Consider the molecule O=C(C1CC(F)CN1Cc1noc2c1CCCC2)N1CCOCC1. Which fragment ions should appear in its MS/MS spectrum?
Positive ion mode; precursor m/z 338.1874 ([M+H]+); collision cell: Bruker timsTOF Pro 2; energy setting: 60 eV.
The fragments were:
Medium: m/z 91.055	203.119	119.062	158.097	170.084
Strong: m/z 80.051	79.055	100.076	81.071	77.040	185.108	136.077
